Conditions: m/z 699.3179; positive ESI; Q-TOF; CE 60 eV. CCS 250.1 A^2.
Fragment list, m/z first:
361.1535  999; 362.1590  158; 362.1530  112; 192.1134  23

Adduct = [2M+Na]+
Neutral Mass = 338.1630
Formula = C20H22N2O3
Smiles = COc1cccc(CC(=O)N2CCCC2C(=O)Nc2ccccc2)c1
